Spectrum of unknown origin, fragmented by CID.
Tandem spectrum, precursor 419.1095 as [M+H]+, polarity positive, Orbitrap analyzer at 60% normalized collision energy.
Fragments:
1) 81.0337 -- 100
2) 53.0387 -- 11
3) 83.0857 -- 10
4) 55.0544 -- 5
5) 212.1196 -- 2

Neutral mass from [M+H]+: 419.1095 - 1.0073 = 418.1022 Da.
Mass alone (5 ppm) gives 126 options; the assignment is C20H22N2O4S2, error +0.3 ppm, RDBE 11.
Here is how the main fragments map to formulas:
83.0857 C6H11+, loss of C14H12N2O4S2
81.0337 C5H5O+, loss of C15H18N2O3S2
55.0544 C4H7+, loss of C16H16N2O4S2
53.0387 C4H5+, loss of C16H18N2O4S2
The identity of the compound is C1CCC(C(=O)N(Cc2ccco2)c2nc3ccc(S(C)(=O)=O)cc3s2)CC1, formula C20H22N2O4S2.
